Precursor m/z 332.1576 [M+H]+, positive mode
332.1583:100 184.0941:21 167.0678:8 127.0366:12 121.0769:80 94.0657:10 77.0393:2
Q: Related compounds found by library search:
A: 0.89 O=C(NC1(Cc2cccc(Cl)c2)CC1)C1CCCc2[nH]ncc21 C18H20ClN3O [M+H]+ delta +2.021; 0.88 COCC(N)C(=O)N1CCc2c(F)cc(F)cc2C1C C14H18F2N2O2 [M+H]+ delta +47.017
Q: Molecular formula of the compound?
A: C18H19F2N3O
Q: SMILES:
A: O=C(C1CCCc2[nH]ncc21)N1CC(Cc2ccc(F)cc2F)C1
Q: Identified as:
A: 4-{3-[(2,4-difluorophenyl)methyl]azetidine-1-carbonyl}-4,5,6,7-tetrahydro-1H-indazole
Q: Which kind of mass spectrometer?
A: Bruker timsTOF Pro 2
Q: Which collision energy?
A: stepped 20/40/60 eV
Q: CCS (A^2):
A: 177.9
